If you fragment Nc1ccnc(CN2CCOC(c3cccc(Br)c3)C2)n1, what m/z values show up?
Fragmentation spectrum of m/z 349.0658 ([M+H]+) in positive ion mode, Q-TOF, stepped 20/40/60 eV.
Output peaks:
69.045:11 81.045:10[C4H5N2+] 96.056:18[C4H6N3+] 108.056:10[C5H6N3+] 109.064:81 122.072:11[C6H8N3+] 123.070:13 124.087:10[C6H10N3+] 130.066:28[C9H8N+] 134.072:15[C7H8N3+] 151.098:82[C7H11N4+] 349.067:100[C15H18BrN4O+]
Collision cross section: 176.0
